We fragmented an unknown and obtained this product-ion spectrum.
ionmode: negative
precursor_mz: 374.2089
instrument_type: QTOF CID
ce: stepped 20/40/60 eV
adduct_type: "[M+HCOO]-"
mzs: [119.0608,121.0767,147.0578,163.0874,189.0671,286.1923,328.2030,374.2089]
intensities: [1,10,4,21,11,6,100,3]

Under [M+HCOO]-, neutral M equals 374.2089 - 44.9982 = 329.2107 Da.
Accurate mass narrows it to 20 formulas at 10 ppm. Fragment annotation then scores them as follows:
C19H27N3O2 +1.1 ppm, 97%
C12H24FN9O +5.8 ppm, 93%
C14H25F2N7 -9.9 ppm, 93%
Since C19H27N3O2 explains more fragment intensity than any rival, it was chosen (+1.1 ppm, RDBE 8).
Can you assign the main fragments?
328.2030 C19H26N3O2-, loss of formic acid from the adduct (CH2O2)
286.1923 C17H24N3O-, loss of C3H4O3
189.0671 C10H9N2O2-, loss of C10H19NO2
163.0874 C9H11N2O-, loss of C11H17NO3
147.0578 C8H7N2O-, loss of C12H21NO3
121.0767 C7H9N2-, loss of C13H19NO4
Structural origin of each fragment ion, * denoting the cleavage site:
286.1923 *Nc1cccc(CNC(=O)NC(C)C2CC3CCC2C3)c1
189.0671 *C(=O)NCc1cccc(NC(C)=O)c1
163.0874 *NCc1cccc(NC(C)=O)c1
121.0767 *NCc1cccc(N*)c1
The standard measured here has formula C19H27N3O2 and structure CC(=O)Nc1cccc(CNC(=O)NC(C)C2CC3CCC2C3)c1.
